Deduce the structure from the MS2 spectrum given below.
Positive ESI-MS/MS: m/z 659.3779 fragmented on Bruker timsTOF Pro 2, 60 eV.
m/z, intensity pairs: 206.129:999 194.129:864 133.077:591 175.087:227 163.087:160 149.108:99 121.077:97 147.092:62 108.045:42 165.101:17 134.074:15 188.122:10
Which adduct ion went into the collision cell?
[2M+H]+
Molecular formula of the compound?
C17H23N5O2
Annotation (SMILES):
Cn1cc(C2C(CNC(=O)c3[nH]ccc3C)CCC(=O)N2C)cn1
